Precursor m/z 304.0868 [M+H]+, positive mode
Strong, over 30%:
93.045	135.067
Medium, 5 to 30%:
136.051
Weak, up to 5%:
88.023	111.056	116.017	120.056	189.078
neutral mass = 303.0790
candidate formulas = C13H13N5O2S (+1.7 ppm), C8H19FN3O4PS (-7.5 ppm), C9H19ClFN3O3S (-8.1 ppm), C10H23ClNO3PS (-9.8 ppm), C11H12F3N5S (+9.8 ppm); 50 CHNOPSFCl formulas within 10 ppm
formula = C13H13N5O2S
fragments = 135.067 C6H7N4+, 93.045 C5H5N2+
smiles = Cc1cnc(-c2noc(CCn3c(C)csc3=O)n2)nc1
instrument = Bruker timsTOF Pro 2
collision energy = 60 eV
ccs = 162.5
